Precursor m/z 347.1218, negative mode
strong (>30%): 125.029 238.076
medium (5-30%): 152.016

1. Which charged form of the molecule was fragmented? [M-H]-
2. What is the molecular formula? C18H18F2N2O3
3. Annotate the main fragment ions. 238.076 C11H11FN2O3-; 152.016 C7H3FNO2-; 125.029 C6H4FNO-
4. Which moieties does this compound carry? amide, benzene ring, aryl fluoride
5. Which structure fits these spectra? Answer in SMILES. CC(=O)NC(C)C(=O)Nc1ccc(OCc2cccc(F)c2)c(F)c1
6. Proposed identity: 2-acetamido-N-{3-fluoro-4-[(3-fluorophenyl)methoxy]phenyl}propanamide
7. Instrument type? Bruker timsTOF Pro 2
8. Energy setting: 20 eV
9. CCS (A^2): 190.5
